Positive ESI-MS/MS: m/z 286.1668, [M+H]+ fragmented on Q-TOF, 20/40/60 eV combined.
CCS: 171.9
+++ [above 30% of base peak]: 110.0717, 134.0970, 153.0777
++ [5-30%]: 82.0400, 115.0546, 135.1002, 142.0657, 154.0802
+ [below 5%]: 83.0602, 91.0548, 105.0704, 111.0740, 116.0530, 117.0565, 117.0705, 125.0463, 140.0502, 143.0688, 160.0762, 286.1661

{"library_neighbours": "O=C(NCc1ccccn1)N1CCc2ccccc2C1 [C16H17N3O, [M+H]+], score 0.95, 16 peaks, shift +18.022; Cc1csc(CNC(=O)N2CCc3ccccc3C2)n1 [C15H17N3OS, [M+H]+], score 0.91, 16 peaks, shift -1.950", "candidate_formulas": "C7H21ClFN9 (+1.0 ppm), C15H19N5O (+2.0 ppm), C12H20FN5O2 (-2.0 ppm), C14H23NO5 (+6.7 ppm); 15 CHNOPSFCl formulas within 10 ppm", "formula": "C15H19N5O", "fragments": "160.0762 C10H10NO+; 153.0777 C6H9N4O+; 142.0657 C10H8N+; 134.0970 C9H12N+; 117.0705 C9H9+; 115.0546 C9H7+; 110.0717 C5H8N3+; 82.0400 C3H4N3+", "diagnostic_ions": "91.0548 = benzyl/tropylium", "name": "N-[(4-ethyl-4H-1,2,4-triazol-3-yl)methyl]-1,2,3,4-tetrahydroisoquinoline-2-carboxamide", "smiles": "CCn1cnnc1CNC(=O)N1CCc2ccccc2C1"}
